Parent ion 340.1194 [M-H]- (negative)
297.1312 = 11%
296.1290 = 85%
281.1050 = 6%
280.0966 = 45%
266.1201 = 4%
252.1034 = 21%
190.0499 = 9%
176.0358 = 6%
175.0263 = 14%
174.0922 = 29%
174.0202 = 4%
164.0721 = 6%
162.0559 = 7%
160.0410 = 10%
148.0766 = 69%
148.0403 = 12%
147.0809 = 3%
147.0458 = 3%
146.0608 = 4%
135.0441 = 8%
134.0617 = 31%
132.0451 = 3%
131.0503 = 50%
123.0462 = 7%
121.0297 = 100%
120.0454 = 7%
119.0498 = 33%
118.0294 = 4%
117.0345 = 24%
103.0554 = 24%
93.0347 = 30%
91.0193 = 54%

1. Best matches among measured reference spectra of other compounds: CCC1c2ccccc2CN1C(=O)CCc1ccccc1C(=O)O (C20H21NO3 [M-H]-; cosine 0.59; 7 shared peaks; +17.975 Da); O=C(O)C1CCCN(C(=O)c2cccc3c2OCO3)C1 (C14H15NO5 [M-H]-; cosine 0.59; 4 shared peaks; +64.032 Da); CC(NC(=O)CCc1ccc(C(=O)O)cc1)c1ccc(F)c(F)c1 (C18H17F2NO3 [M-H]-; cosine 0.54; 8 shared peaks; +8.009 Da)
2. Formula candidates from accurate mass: C12H19N7O3S (-1.0 ppm), C19H19NO5 (+1.0 ppm), C12H16F5N5O (-2.4 ppm), C11H24ClN5O3S (-6.3 ppm); 61 CHNOPSFCl formulas within 10 ppm
3. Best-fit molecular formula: C19H19NO5
4. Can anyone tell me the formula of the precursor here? C19H18NO5-
5. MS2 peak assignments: 296.1290 C18H18NO3-; 280.0966 C17H14NO3-; 148.0766 C9H10NO-; 134.0617 C8H8NO-; 131.0503 C9H7O-; 121.0297 C7H5O2-; 119.0498 C8H7O-; 91.0193 C6H3O-
6. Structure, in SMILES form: CC(NC(=O)CCc1ccccc1C(=O)O)c1ccc2c(c1)OCO2
7. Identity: 2-(2-{[1-(1,3-dioxaindan-5-yl)ethyl]carbamoyl}ethyl)benzoic acid
8. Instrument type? Bruker timsTOF Pro 2
9. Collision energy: 40 eV
10. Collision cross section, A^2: 182.1
